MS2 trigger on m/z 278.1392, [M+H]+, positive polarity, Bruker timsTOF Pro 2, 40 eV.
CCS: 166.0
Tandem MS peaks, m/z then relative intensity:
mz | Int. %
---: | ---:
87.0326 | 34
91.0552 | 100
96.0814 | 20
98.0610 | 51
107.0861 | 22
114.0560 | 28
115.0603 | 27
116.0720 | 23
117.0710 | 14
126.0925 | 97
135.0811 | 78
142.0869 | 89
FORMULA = C15H19NO4
SMILES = Cc1cccc(OC(C)C(=O)N2CCC(C(=O)O)C2)c1
